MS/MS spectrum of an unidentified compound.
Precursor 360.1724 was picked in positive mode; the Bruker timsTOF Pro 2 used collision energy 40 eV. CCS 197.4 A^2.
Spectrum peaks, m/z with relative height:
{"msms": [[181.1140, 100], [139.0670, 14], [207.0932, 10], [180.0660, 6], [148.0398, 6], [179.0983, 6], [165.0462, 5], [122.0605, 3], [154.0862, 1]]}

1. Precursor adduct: [M+H]+
2. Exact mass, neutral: 359.1645
3. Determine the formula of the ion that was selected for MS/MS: C19H23FN3O3+
4. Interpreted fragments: 207.0932 C11H12FN2O+, 181.1140 C10H14FN2+, 180.0660 C9H10NO3+, 179.0983 C10H12FN2+, 165.0462 C8H6FN2O+, 148.0398 C8H6NO2+, 139.0670 C7H8FN2+, 122.0605 C7H8NO+
5. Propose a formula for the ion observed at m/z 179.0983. C10H12FN2+
6. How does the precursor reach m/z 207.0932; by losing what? C8H11NO2
7. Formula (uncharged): C19H22FN3O3
8. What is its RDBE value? 10
9. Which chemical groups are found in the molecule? ester; amide; methoxy; aniline nitrogen; benzene ring; pyrrolidine; aryl fluoride
10. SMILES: COC(=O)c1c(C)[nH]c(C(=O)Nc2cc(F)cc(N3CCCC3)c2)c1C
11. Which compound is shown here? methyl 5-{[3-fluoro-5-(pyrrolidin-1-yl)phenyl]carbamoyl}-2,4-dimethyl-1H-pyrrole-3-carboxylate
